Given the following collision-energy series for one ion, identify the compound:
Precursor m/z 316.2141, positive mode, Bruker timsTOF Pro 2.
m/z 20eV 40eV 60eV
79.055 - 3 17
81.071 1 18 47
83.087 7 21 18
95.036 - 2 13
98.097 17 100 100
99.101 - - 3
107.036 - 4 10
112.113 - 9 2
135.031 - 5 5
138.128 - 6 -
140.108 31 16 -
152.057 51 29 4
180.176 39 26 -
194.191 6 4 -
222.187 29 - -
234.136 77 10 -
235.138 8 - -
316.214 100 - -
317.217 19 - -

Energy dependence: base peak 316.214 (C17H26N5O+) at low CE -> 98.097 (C6H12N+) at high CE.
ADDUCT	[M+H]+
FORMULA	C17H25N5O
SMILES	N#Cc1ncn(CC(=O)N(C2CCCCC2)C2CCCCC2)n1
